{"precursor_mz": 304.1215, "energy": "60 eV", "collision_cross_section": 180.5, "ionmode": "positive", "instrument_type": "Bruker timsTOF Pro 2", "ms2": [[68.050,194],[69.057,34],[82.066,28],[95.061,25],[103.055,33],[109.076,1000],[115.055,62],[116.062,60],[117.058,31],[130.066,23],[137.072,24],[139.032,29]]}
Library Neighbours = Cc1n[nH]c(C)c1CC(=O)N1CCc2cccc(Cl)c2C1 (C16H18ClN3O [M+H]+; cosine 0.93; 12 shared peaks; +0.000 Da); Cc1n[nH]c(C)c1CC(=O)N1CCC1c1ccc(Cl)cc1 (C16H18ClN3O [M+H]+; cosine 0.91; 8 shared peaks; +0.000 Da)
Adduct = [M+H]+
Candidate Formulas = C16H18ClN3O (+1.3 ppm), C10H22FNO6S (-3.2 ppm), C14H17N5OS (-3.8 ppm), C10H23Cl2N3O3 (+8.5 ppm); 39 CHNOPSFCl formulas within 10 ppm
Formula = C16H18ClN3O
Groups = amide, benzene ring, pyrazole, aryl chloride
Name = 1-(6-chloro-1,2,3,4-tetrahydroisoquinolin-2-yl)-2-(3,5-dimethyl-1H-pyrazol-4-yl)ethan-1-one
Smiles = Cc1n[nH]c(C)c1CC(=O)N1CCc2cc(Cl)ccc2C1
